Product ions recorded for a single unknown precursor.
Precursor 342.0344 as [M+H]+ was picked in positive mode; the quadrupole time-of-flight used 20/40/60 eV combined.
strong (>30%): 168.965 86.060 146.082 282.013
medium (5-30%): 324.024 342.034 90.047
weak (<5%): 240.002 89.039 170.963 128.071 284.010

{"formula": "C14H16BrNO4", "smiles": "O=C(O)CC1COCCN1C(=O)Cc1ccc(Br)cc1"}
